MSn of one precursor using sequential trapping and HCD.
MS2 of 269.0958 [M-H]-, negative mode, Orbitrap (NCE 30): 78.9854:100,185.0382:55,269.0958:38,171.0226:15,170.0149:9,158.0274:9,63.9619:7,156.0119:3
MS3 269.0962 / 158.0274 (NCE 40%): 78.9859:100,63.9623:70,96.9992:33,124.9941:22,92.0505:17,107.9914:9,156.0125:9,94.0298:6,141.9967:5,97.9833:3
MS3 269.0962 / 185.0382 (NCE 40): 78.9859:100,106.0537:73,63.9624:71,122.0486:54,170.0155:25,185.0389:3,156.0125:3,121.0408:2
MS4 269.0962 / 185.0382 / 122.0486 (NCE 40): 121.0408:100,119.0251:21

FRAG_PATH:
C12H17N2O3S-, minus C6H9NO gives C6H8NO2S-
C12H17N2O3S-, minus C5H8O gives C7H9N2O2S-
Question: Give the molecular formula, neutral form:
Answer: C12H18N2O3S
Question: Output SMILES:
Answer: CS(=O)(=O)c1ccc(NCC2(O)CCCC2)nc1
